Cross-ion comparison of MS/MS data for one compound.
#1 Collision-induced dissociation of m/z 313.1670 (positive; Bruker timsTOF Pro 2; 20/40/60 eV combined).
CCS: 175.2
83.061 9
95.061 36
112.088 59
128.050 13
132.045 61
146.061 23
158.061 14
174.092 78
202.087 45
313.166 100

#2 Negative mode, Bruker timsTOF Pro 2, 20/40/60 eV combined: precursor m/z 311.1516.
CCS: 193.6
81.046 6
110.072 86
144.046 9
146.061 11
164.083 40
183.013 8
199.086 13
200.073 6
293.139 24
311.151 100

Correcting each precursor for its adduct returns 312.1597 from 313.1670 as [M+H]+; 312.1589 from 311.1516 as [M-H]-.
1. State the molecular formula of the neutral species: C17H20N4O2
2. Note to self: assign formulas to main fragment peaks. from the [M-H]- precursor, 293.139 C17H17N4O-; 199.086 C12H11N2O-; 164.083 C8H10N3O-; 146.061 C9H8NO-; 110.072 C5H8N3-
3. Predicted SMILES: O=C(CCC1Cc2ccccc2NC1=O)NCCc1ncc[nH]1
4. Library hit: N-[2-(1H-imidazol-2-yl)ethyl]-3-(2-oxo-1,2,3,4-tetrahydroquinolin-3-yl)propanamide
